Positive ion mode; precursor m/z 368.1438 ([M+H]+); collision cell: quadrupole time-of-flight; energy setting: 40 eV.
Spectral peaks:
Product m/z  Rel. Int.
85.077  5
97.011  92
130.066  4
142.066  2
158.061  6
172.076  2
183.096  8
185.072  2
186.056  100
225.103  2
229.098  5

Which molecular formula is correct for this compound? C20H21N3O2S. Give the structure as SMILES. C1CN(Cc2cccs2)CCN1C(=O)c1cnc2c(C)cccc2c1O.
